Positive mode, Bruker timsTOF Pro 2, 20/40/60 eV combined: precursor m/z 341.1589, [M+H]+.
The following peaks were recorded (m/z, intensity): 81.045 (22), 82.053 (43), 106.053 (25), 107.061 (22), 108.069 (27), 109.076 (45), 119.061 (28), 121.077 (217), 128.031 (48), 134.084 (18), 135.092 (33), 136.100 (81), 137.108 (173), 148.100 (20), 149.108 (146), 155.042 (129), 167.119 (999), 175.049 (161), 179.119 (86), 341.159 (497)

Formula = C16H19F3N4O
Smiles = CCn1ccnc1C1OCCC1CNc1cccc(C(F)(F)F)n1
